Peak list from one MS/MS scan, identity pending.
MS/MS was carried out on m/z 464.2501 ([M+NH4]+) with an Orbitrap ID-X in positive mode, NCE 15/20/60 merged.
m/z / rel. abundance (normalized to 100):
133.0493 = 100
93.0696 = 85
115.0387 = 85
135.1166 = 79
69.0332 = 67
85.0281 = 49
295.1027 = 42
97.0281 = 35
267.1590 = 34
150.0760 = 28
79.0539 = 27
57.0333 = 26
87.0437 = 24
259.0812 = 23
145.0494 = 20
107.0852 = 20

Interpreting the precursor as [M+NH4]+ gives M = 464.2501 - 18.0338, i.e. 446.2163 Da.
Only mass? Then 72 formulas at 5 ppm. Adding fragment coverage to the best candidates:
C22H38O5S2 +0.5 ppm, 100%
C22H30N4O6 -0.6 ppm, 100%
C17H31ClN8O4 +1.3 ppm, 100%
C16H31N8O5P +1.7 ppm, 100%
C21H34O10 +2.4 ppm, 100%
Result: C21H34O10 (+2.4 ppm, RDBE 5). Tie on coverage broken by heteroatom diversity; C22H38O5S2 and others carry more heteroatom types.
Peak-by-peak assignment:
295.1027 C11H19O9+, loss of C10H19NO
135.1166 C10H15+, loss of C11H23NO10
133.0493 C5H9O4+, loss of C16H29NO6
115.0387 C5H7O3+, loss of C16H31NO7
93.0696 C7H9+, loss of C14H29NO10
85.0281 C4H5O2+, loss of C17H33NO8
69.0332 C4H5O+, loss of C17H33NO9
Substructure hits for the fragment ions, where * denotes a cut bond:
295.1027 *C1OC(COC2OCC(O)(CO)C2O)C(O)C(O)C1O
135.1166 *CC1=CCC2CC1C2(C)C
133.0493 *C1OCC(O)(CO)C1O
Compound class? Terpene glycosides
Output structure C1(C)(C)C2CC=C(COC3OC(COC4OCC(O)(CO)C4O)C(O)C(O)C3O)C1C2, formula C21H34O10.
